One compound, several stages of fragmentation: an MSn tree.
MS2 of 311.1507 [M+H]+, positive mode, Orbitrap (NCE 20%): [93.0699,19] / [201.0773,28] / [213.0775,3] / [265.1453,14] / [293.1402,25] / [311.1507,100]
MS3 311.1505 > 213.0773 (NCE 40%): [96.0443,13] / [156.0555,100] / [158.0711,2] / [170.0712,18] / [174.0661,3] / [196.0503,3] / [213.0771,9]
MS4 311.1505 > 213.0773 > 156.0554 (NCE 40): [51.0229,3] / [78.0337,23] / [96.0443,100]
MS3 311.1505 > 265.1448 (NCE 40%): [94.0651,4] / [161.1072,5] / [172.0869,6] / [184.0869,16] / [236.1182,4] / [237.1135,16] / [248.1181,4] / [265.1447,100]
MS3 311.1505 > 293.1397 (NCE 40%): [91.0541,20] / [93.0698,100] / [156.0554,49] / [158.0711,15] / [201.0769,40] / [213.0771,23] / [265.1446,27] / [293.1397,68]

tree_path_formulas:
C17H19N4O2+ -(C6H10O)-> C11H9N4O+ -(C2H3NO)-> C9H6N3+
C17H19N4O2+ -(CH2O2)-> C16H17N4+
C17H19N4O2+ -(H2O)-> C17H17N4O+
Which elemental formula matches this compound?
C17H18N4O2
Resolved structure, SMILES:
O=C(c1ccnc(-c2ccccn2)n1)N1CCC2CCC(O)C21
